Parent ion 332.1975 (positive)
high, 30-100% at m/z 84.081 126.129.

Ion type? [M+H]+
Formula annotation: C18H25N3O3
Chemical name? N-(2-methyl-3-oxo-3,4-dihydro-2H-1,4-benzoxazin-6-yl)-1-(propan-2-yl)piperidine-2-carboxamide
Which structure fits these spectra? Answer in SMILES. CC1Oc2ccc(NC(=O)C3CCCCN3C(C)C)cc2NC1=O
Instrument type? Bruker timsTOF Pro 2
Which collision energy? 40 eV
Collision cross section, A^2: 189.6
